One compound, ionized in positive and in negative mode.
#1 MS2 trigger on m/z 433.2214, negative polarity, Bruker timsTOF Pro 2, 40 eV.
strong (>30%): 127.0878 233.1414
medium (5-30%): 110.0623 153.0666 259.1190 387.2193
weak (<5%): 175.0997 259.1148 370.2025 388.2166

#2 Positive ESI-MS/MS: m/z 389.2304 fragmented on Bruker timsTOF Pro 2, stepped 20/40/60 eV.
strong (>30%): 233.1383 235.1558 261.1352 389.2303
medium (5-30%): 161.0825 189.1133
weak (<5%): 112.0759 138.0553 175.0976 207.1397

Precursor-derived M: 388.2232 from 433.2214 as [M+HCOO]-; 388.2231 from 389.2304 as [M+H]+.
What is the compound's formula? C19H28N6O3
Q: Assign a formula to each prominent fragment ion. from the [M+H]+ precursor, 261.1352 C13H17N4O2+; 235.1558 C12H19N4O+; 233.1383 C12H17N4O+; 189.1133 C10H13N4+; 161.0825 C8H9N4+
2D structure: NC(=O)C1CCC(NC(=O)N2CCc3nnc(N4CCCOCC4)cc3C2)C1
